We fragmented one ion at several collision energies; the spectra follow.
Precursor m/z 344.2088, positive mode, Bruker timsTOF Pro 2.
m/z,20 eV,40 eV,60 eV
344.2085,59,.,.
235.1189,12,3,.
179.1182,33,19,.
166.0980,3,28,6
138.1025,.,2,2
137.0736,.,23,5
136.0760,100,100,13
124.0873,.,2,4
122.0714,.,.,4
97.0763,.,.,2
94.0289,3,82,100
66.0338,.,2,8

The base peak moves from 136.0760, C8H10NO+, at the lowest energy to 94.0289, C5H4NO+, at the highest.
Adduct	[M+H]+
Fragments	235.1189 C11H15N4O2+, 179.1182 C10H15N2O+, 166.0980 C8H12N3O+, 136.0760 C8H10NO+, 94.0289 C5H4NO+
Formula	C18H25N5O2
Smiles	CC(C)n1cccc1C(=O)N1CCOC(c2ccnc(N(C)C)n2)C1
